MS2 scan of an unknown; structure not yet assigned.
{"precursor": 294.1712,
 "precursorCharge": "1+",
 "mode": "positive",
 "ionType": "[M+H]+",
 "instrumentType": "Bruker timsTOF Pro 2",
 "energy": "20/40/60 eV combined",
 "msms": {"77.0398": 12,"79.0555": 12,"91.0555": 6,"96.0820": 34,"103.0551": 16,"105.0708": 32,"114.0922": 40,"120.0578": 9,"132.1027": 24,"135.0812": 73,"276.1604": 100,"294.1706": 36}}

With [M+H]+ as the ion type, we get M = 294.1712 - 1.0073 = 293.1639.
With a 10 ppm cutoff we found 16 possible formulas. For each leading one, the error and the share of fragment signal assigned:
C16H23NO4 +4.1 ppm, 100%
C14H20FN5O -4.3 ppm, 65%
C9H20FN7O3 +9.4 ppm, 66%
Consensus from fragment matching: C16H23NO4 (+4.1 ppm error, RDBE 6).
How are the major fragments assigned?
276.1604 C16H22NO3+, loss of water (H2O)
135.0812 C9H11O+, loss of C7H13NO3
132.1027 C6H14NO2+, loss of C10H10O2
114.0922 C6H12NO+, loss of C10H12O3
105.0708 C8H9+, loss of C8H15NO4
103.0551 C8H7+, loss of C8H17NO4
96.0820 C6H10N+, loss of C10H14O4
79.0555 C6H7+, loss of C10H17NO4
77.0398 C6H5+, loss of C10H19NO4; phenyl
These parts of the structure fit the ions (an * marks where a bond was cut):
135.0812 *C(C)c1cccc(OC)c1
132.1027 *N1CCCC1(CO)CO
105.0708 *c1cccc(C(*)C)c1
103.0551 *c1cccc(C(*)C)c1
Best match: COc1cccc(C(C)C(=O)N2CCCC2(CO)CO)c1 [C16H23NO4]
